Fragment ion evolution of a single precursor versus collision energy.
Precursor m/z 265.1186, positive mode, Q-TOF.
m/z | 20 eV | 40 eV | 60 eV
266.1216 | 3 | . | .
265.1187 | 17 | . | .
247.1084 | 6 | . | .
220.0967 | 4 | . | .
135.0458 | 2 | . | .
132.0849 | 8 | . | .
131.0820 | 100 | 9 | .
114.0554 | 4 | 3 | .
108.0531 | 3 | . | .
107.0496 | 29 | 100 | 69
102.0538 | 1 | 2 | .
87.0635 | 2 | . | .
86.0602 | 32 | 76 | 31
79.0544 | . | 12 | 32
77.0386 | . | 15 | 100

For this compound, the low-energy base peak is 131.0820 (C5H11N2O2+) and the high-energy base peak is 77.0386 (C6H5+).
PRECURSOR_TYPE: [M+H]+. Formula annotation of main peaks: 131.0820 C5H11N2O2+; 107.0496 C7H7O+; 86.0602 C4H8NO+; 79.0544 C6H7+; 77.0386 C6H5+. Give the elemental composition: C13H16N2O4. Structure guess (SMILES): O=C(Cc1ccccc1O)N1CCOC(C(N)=O)C1.
